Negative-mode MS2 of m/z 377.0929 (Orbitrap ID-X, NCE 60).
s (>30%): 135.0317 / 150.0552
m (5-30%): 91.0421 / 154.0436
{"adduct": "[M+HCOO]-", "formula": "C15H16N4O3S", "smiles": "c1cc(C(=O)OC)ccc1NC(=O)Nc1c2c(nn1C)CSC2"}
